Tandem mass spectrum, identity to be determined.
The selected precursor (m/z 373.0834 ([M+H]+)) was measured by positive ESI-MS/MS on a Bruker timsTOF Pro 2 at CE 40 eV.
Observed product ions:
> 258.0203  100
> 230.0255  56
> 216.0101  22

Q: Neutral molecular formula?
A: C16H15F3N2O3S
Q: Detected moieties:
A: carboxylic acid; amide; benzene ring; pyrrolidine; thiazole; trifluoromethyl
Q: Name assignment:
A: 1-{3-[5-(trifluoromethyl)-1,3-benzothiazol-2-yl]propanoyl}pyrrolidine-2-carboxylic acid
Q: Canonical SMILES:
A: O=C(O)C1CCCN1C(=O)CCc1nc2cc(C(F)(F)F)ccc2s1
